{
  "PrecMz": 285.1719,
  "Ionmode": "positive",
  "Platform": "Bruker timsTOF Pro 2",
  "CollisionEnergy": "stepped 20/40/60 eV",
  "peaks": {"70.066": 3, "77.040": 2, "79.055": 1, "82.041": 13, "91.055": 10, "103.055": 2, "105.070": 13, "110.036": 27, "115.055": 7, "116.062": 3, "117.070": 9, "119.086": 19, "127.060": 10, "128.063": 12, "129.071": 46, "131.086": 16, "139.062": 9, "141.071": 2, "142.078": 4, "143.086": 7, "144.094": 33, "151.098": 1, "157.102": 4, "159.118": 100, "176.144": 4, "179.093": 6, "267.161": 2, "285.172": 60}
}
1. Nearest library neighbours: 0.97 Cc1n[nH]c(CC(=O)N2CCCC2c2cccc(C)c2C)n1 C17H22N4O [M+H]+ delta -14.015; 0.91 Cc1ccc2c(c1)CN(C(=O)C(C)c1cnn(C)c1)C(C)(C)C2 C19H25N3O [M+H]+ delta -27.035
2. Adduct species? [M+H]+
3. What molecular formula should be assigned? C16H20N4O
4. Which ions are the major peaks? 159.118 C12H15+; 144.094 C11H12+; 129.071 C10H9+; 119.086 C9H11+; 110.036 C4H4N3O+
5. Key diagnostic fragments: 91.055 = benzyl/tropylium
6. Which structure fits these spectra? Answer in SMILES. Cc1ccc(C2CCCN2C(=O)Cc2nc[nH]n2)cc1C
7. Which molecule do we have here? 1-[2-(3,4-dimethylphenyl)pyrrolidin-1-yl]-2-(1H-1,2,4-triazol-3-yl)ethan-1-one
